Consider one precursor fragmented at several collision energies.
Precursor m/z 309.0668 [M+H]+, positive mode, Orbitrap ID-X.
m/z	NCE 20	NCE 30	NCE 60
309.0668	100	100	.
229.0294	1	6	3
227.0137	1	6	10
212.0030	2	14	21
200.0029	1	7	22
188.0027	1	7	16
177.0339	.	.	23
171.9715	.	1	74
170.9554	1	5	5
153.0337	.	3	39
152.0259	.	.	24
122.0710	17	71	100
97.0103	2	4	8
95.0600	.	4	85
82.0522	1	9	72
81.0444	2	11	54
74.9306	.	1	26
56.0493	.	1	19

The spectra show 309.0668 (C14H15Cl2N4+) as the strongest signal at low energy, with 122.0710 (C6H8N3+) taking its place at high energy.
Q: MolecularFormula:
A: C14H14Cl2N4
Q: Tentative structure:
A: Clc1ccc(N2CCN(c3cnccn3)CC2)cc1Cl
